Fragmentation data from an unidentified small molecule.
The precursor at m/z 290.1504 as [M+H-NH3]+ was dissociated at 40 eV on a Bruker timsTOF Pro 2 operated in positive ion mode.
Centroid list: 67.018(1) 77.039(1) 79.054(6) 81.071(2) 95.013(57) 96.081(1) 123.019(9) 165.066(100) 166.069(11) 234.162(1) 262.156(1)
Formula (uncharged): C15H22N4O3. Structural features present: amide. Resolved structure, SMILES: CCCn1nc(C(=O)N(C)C2(C(N)=O)CCCC2)ccc1=O.
